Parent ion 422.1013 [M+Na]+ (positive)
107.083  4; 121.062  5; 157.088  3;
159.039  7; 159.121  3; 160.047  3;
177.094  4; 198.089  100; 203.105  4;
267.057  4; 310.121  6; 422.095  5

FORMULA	C19H20F3NO3S
PRECURSOR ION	C19H20F3NNaO3S+
GROUPS	amide; sulfone; benzene ring; trifluoromethyl
SMILES	CC(C)c1cccc(NC(=O)CS(=O)(=O)Cc2ccccc2C(F)(F)F)c1
INSTRUMENT	Bruker timsTOF Pro 2
COLLISION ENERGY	40 eV
CCS	193.7
